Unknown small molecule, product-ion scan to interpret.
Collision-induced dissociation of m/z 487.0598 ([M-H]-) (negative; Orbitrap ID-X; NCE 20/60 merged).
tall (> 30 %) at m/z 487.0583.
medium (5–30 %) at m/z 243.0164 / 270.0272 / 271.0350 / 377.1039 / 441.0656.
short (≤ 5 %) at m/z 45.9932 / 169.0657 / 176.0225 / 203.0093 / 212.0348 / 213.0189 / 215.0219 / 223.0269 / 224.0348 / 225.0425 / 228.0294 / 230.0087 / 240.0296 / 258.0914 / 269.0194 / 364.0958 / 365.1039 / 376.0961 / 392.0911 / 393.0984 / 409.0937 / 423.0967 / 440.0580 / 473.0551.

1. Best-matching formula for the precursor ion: C25H15N2O7S-
2. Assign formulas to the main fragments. 441.0656 C25H15NO5S-; 271.0350 C13H7N2O5-; 270.0272 C13H6N2O5-
3. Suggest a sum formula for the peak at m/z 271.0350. C13H7N2O5-
4. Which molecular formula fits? C25H16N2O7S
5. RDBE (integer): 19
6. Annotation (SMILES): O=c1c2cc([N+](=O)[O-])ccc2oc2cc(NS(=O)(=O)c3ccc(-c4ccccc4)cc3)cc(O)c12
7. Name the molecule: PGAM1-IN-2
